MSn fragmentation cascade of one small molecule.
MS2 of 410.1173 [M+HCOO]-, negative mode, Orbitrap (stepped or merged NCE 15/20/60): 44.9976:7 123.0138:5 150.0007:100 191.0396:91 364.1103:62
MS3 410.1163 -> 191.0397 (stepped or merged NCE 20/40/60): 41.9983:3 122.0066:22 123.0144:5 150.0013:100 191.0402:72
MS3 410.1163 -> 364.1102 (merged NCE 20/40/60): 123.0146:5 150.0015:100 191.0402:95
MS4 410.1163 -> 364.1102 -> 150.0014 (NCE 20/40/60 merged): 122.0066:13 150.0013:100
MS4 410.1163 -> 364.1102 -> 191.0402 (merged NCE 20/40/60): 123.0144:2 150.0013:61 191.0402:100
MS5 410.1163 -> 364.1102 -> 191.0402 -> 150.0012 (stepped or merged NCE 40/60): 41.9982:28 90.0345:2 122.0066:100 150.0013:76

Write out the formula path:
C21H20N3O4S- -(CH2O2)-> C20H18N3O2S- -(C13H14N2O)-> C7H4NOS-
C21H20N3O4S- -(CH2O2)-> C20H18N3O2S- -(C10H9N2O)-> C10H9NOS- -(C3H5)-> C7H4NOS-
{"formula": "C20H19N3O2S", "class": "Anilides", "smiles": "Cc1ccccc1-c1nnc(CSc2ccc(NC(=O)C3CC3)cc2)o1", "name": "N-[4-({[5-(2-METHYLPHENYL)-1,3,4-OXADIAZOL-2-YL]METHYL}SULFANYL)PHENYL]CYCLOPROPANECARBOXAMIDE"}
